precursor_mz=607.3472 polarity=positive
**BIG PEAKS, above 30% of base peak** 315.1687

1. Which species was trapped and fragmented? [2M+Na]+
2. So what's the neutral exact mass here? 292.1787
3. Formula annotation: C16H24N2O3
4. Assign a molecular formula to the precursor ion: C32H48N4NaO6+
5. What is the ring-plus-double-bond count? 6
6. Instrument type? Bruker timsTOF Pro 2
7. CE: stepped 20/40/60 eV
8. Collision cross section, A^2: 262.8
